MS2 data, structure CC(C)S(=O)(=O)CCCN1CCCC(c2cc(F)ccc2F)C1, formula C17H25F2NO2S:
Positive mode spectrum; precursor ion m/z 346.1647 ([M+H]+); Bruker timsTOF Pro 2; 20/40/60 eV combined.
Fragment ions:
       mz  Int. (%) assignment
 107.0167        17  C3H7O2S+
 127.0361        10   C7H5F2+
 153.0519         4   C9H7F2+
 167.0673         9  C10H9F2+
 196.0939        17 C11H12F2N+
 210.1097        64 C12H14F2N+
 238.1408        12 C14H18F2N+
 304.1183        14 C14H20F2NO2S+
 346.1656       100 C17H26F2NO2S+
